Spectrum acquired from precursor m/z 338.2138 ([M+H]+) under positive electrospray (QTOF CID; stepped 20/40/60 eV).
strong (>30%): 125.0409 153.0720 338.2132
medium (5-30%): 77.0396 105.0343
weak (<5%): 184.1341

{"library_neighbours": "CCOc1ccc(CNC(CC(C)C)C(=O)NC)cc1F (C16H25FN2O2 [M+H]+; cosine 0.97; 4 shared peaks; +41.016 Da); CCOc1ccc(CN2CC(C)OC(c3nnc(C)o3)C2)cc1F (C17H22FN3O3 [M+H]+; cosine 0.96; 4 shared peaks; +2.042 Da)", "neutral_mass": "337.2053", "formula": "C19H28FNO3", "fragments": "153.0720 C9H10FO+; 125.0409 C7H6FO+", "smiles": "CCOc1ccc(CN2CCC3(CC2)C(O)CC3OCC)cc1F"}
